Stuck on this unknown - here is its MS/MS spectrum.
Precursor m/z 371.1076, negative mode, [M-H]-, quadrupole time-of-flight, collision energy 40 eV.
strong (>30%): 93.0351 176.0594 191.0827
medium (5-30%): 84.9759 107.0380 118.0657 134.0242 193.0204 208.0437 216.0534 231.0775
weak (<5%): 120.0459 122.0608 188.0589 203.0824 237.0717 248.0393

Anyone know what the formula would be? C19H20N2O4S
Translate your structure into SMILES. COc1ccc(NC(=O)C2CSCN2C(=O)COc2ccccc2)cc1
